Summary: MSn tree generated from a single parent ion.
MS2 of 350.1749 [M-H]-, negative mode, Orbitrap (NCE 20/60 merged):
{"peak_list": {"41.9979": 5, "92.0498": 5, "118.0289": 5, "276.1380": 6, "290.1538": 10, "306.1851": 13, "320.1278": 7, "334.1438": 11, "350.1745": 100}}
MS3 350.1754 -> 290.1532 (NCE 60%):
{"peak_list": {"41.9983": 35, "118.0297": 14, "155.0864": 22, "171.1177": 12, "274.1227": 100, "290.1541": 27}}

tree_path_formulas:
C22H24NO3- -(C2H4O2)-> C20H20NO-
FORMULA: C22H25NO3
SMILES: CC1(C)CCC(C)(C)c2cc(C(=O)Nc3ccc(C(=O)O)cc3)ccc21
